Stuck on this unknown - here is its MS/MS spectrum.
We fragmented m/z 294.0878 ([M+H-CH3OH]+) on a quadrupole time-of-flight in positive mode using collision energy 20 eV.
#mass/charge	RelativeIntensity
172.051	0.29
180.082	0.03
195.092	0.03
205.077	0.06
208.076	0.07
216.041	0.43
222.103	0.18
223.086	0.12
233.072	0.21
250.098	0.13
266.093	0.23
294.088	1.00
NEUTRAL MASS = 325.1063
PRECURSOR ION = C16H12N3O3+
FRAGMENTS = 266.093 C15H12N3O2+; 250.098 C15H12N3O+; 216.041 C10H6N3O3+; 208.076 C14H10NO+; 180.082 C13H10N+; 172.051 C9H6N3O+
NEUTRAL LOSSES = CO (carbon monoxide) to 266.093; C6H6 (benzene) to 216.041
FORMULA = C17H15N3O4
RDBE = 12
GROUPS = amide, methoxy, benzene ring
SMILES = COC(C(=O)Nc1cccc(-c2noc(=O)[nH]2)c1)c1ccccc1
